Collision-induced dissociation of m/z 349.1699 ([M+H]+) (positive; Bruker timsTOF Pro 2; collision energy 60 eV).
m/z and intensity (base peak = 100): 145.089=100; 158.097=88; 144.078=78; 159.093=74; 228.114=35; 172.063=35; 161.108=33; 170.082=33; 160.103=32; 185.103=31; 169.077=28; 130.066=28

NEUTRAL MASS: 348.1620
FORMULA: C17H24N4O2S
RDBE: 8
GROUPS: urea; benzene ring; pyrazole
SMILES: Cc1cc(C)cc(-n2nc(NC(=O)NC(C)CS(C)=O)cc2C)c1
